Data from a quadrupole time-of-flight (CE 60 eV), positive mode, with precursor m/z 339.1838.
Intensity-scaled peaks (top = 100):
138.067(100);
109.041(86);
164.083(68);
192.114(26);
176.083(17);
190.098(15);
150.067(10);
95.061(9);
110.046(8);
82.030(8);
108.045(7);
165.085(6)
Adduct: [M+H]+
Formula: C16H23FN4O3
Name: [(2S,4S)-4-fluoro-1-[1-(4-methoxypyrimidin-2-yl)piperidine-4-carbonyl]pyrrolidin-2-yl]methanol
Smiles: COc1ccnc(N2CCC(C(=O)N3CC(F)CC3CO)CC2)n1
